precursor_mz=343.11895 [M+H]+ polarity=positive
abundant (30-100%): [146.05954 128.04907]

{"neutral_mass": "342.1117", "formula": "C20H14N4O2", "precursor_ion": "C20H15N4O2+", "fragments": "146.05954 C9H8NO+; 128.04907 C9H6N+", "name": "1-[3-(2-ethyl-1,3-benzoxazol-5-yl)-1,2,4-oxadiazol-5-yl]isoquinoline", "smiles": "o1c(CC)nc2cc(-c3noc(-c4nccc5ccccc45)n3)ccc12", "instrument": "Orbitrap ID-X", "collision_energy": "NCE 60%"}
